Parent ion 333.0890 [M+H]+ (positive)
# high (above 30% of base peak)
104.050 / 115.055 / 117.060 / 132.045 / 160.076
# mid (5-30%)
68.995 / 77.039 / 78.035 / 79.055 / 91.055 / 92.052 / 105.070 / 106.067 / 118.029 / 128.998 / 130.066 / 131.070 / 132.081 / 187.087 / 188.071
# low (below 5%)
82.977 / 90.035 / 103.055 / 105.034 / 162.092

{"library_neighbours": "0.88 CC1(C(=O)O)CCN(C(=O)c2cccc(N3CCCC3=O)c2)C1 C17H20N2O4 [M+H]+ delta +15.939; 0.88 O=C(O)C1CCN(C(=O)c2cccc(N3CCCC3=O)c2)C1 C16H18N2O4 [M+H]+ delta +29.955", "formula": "C14H15F3N2O2S", "fragments": "160.076 C10H10NO+; 132.081 C9H10N+; 128.998 C3H4F3S+; 115.055 C9H7+; 104.050 C7H6N+", "name": "3-(2-oxopyrrolidin-1-yl)-N-{2-[(trifluoromethyl)sulfanyl]ethyl}benzamide", "smiles": "C1CCN(c2cccc(C(=O)NCCSC(F)(F)F)c2)C1=O", "instrument": "Bruker timsTOF Pro 2", "collision_energy": "60 eV"}
